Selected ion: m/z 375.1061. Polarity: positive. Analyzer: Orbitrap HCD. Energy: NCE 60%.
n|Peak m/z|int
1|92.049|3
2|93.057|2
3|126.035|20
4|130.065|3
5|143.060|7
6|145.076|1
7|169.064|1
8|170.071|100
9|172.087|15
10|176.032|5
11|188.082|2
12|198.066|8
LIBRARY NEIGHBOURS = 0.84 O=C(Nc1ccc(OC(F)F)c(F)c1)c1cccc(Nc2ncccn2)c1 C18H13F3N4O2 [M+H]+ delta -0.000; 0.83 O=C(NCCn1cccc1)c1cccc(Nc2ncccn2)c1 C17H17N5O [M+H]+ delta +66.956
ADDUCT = [M+H]+
FORMULA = C18H13F3N4O2
FRAGMENTS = 172.087 C10H10N3+; 170.071 C10H8N3+; 126.035 C6H5FNO+
SMILES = O=C(Nc1ccc(OC(F)F)cc1F)c1cccc(Nc2ncccn2)c1
